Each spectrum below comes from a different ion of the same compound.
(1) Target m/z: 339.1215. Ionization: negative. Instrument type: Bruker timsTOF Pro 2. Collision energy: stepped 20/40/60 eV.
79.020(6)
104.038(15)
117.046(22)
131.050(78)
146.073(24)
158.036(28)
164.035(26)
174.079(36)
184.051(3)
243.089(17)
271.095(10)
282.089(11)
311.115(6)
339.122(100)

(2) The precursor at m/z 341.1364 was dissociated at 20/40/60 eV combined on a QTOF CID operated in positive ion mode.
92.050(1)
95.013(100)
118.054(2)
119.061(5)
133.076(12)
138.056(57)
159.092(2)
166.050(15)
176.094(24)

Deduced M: 340.1288 from 339.1215 as [M-H]-, 340.1291 from 341.1364 as [M+H]+.
Which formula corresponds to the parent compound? C16H16N6O3
Top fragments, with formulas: from the [M+H]+ precursor, 176.094 C8H10N5+, 166.050 C8H8NO3+, 138.056 C7H8NO2+, 133.076 C8H9N2+, 95.013 C5H3O2+
Suggested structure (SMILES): CC(NC(=O)c1ccco1)C(=O)Nc1cccc(-c2nnnn2C)c1
Structure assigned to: 2-[(furan-2-yl)formamido]-N-[3-(1-methyl-1H-1,2,3,4-tetrazol-5-yl)phenyl]propanamide
